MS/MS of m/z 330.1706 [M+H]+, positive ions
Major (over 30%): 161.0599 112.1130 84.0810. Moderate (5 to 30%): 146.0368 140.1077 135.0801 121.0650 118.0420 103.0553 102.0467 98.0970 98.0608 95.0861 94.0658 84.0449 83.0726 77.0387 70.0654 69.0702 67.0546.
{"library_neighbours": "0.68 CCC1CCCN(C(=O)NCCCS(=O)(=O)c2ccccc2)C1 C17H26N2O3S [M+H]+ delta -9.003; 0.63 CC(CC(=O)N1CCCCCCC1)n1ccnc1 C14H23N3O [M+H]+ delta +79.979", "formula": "C19H23NO4", "fragments": "161.0599 C10H9O2+; 112.1130 C7H14N+; 84.0810 C5H10N+", "smiles": "CCC1CCCCN1C(=O)Cc1cc(=O)oc2cc(OC)ccc12", "instrument": "Bruker timsTOF Pro 2", "collision_energy": "60 eV", "ccs": "181.8"}
